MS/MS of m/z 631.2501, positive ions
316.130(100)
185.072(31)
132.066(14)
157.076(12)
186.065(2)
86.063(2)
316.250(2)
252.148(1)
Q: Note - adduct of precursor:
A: [2M+H]+
Q: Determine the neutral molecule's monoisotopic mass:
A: 315.1219
Q: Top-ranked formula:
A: C16H17N3O4
Q: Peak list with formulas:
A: 316.130 C16H18N3O4+, 185.072 C11H9N2O+, 157.076 C10H9N2+, 132.066 C5H10NO3+
Q: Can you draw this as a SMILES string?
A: O=C(O)C1COCCN1C(=O)Cc1ccc(-n2cccn2)cc1
Q: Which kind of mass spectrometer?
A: Bruker timsTOF Pro 2
Q: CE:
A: 40 eV
Q: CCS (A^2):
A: 234.2
